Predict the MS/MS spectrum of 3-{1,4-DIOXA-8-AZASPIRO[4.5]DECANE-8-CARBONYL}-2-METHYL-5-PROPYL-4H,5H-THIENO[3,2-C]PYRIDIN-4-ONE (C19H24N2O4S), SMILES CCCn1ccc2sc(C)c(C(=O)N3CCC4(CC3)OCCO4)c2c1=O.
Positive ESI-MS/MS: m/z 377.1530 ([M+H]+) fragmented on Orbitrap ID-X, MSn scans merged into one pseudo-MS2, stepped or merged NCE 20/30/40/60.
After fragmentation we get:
mass_to_charge = [41.0386, 43.0542, 55.0542, 65.0385, 68.9792, 79.0177, 83.0489, 92.0494, 109.0106, 110.0058, 127.0751, 136.0215, 164.0164, 192.0113, 210.0220, 234.0584, 251.0849, 252.0689, 263.0849, 377.1526]
ab = [25, 32, 22, 42, 25, 43, 217, 32, 78, 47, 21, 54, 447, 358, 156, 999, 281, 228, 195, 219]
